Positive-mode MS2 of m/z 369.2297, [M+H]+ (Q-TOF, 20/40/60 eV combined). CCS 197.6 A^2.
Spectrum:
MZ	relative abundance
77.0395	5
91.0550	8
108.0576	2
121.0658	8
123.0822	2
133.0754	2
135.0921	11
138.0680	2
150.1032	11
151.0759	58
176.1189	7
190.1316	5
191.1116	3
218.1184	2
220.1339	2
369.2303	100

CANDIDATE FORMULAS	C21H28N4O2 (+3.3 ppm), C14H33N4O5P (+9.7 ppm), C19H27F3N4 (+9.9 ppm); 39 CHNOPSFCl formulas within 10 ppm
FORMULA	C21H28N4O2
SMILES	COc1cc(CN2CCC(Nc3cc(C)nc(C4CC4)n3)C2)cc(OC)c1
